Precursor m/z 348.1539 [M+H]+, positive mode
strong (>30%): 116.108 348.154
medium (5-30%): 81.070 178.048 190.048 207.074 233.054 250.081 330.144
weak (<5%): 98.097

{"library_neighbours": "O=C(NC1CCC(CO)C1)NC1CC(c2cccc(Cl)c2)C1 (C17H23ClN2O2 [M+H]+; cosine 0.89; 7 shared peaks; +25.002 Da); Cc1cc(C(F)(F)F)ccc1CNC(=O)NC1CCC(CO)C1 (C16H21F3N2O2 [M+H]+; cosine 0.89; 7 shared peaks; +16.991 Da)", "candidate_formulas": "C15H20F3N3O3 (+2.7 ppm), C13H17N9O3 (+3.4 ppm), C18H25N3S2 (-6.8 ppm); 62 CHNOPSFCl formulas within 10 ppm", "formula": "C15H20F3N3O3", "neutral_losses": "H2O (water) to 330.144", "groups": "alcohol; urea; pyridine; trifluoromethyl", "smiles": "O=C(NCc1ccc(OCC(F)(F)F)nc1)NC1CCC(CO)C1", "instrument": "Bruker timsTOF Pro 2", "collision_energy": "20 eV", "ccs": "182.3"}
